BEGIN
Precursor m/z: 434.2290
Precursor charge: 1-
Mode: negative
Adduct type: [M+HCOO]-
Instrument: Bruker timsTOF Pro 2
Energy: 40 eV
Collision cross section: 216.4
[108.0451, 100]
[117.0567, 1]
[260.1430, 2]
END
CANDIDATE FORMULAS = C19H33F2N3OS (-1.1 ppm), C21H31N3O4 (-1.7 ppm), C21H37ClFNS (-2.9 ppm), C19H30F3N3O2 (+4.6 ppm), C22H27N7 (-5.1 ppm); 40 CHNOPSFCl formulas within 10 ppm
FORMULA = C21H31N3O4
SMILES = Cc1cnccc1OC1CCN(C(=O)NC2CCOC3(CCOCC3)C2)CC1
